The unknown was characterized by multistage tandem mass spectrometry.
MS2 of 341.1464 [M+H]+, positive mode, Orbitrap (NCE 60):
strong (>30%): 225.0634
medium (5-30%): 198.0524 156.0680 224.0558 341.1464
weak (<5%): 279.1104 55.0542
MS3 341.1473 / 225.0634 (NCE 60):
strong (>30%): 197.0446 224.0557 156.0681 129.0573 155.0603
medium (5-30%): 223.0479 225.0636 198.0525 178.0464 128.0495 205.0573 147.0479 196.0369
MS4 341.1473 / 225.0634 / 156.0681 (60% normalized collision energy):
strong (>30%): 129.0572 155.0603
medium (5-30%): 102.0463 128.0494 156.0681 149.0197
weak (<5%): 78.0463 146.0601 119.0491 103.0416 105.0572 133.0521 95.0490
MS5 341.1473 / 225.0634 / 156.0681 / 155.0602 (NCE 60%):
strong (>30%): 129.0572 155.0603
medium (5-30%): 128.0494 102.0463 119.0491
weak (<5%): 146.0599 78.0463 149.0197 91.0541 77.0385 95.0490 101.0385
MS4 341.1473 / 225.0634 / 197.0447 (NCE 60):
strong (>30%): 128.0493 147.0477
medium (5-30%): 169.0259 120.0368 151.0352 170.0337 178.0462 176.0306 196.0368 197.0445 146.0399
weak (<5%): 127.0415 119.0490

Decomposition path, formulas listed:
C17H20F3N2O2+, minus C6H12O2 gives C11H8F3N2+, minus CF3 gives C10H8N2+, minus H gives C10H7N2+
C17H20F3N2O2+, minus C6H12O2 gives C11H8F3N2+, minus CH2N gives C10H6F3N+
Question: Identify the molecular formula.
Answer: C17H19F3N2O2
Question: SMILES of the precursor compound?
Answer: OCCOC1CCN(c2ccnc3cc(C(F)(F)F)ccc23)CC1
